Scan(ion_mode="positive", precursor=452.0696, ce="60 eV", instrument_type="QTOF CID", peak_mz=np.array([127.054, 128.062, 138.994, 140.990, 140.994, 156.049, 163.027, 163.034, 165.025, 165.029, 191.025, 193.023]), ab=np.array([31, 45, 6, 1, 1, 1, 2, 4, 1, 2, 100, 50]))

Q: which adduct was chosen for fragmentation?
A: [M+Na]+
Q: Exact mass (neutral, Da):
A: 429.0802
Q: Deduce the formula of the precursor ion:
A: C22H20ClNNaO4S+
Q: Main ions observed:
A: 191.025 C11H8ClO+; 128.062 C10H8+; 127.054 C10H7+
Q: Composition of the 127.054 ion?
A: C10H7+
Q: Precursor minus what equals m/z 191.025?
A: C11H12NNaO3S
Q: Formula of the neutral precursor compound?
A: C22H20ClNO4S
Q: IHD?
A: 13
Q: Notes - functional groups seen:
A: amide; benzene ring; furan; aryl chloride
Q: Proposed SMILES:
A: c1cccc(C(=O)N(Cc2ccc(-c3ccc(Cl)cc3)o2)C2CCS(=O)(=O)C2)c1
